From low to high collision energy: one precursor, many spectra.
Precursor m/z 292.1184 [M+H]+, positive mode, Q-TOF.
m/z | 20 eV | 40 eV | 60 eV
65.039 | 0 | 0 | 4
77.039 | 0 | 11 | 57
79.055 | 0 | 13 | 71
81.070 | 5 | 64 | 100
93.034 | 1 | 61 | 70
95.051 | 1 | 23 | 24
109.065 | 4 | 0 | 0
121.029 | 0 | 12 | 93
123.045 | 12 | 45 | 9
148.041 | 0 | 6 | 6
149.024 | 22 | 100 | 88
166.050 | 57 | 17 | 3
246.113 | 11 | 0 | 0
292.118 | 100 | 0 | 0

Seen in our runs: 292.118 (C15H18NO5+) tops the low-energy scan, 81.070 (C6H9+) tops the high-energy scan.
1. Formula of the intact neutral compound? C15H17NO5
2. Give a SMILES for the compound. O=C(NC1CCC(C(=O)O)CC1)c1ccc2c(c1)OCO2
3. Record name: 4-(1,3-dioxaindane-5-amido)cyclohexane-1-carboxylic acid
